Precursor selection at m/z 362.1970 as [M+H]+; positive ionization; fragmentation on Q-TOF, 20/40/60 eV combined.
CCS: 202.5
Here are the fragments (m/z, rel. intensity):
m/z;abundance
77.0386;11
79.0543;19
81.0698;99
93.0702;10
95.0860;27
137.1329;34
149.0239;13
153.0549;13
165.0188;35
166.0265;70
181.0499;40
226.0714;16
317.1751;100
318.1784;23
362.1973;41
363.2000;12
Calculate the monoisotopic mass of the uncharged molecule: 361.1889. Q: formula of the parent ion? C20H28NO5+. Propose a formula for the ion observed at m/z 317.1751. C19H25O4+. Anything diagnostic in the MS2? 77.0386 = phenyl. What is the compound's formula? C20H27NO5. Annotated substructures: ester; amide; methoxy; benzene ring. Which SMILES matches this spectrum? COc1cc(C(=O)OC2CC3CC(C2C)C3(C)C)ccc1OCC(N)=O.
